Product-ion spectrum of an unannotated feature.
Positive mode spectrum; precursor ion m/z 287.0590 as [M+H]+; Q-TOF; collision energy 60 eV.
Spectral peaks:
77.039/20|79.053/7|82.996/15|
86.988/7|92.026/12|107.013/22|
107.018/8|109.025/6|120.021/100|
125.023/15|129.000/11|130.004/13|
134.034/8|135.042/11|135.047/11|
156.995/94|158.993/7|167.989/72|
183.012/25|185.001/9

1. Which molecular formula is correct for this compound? C12H14O6S
2. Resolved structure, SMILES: COC(=O)CCS(=O)(=O)c1ccc2c(c1)OCCO2
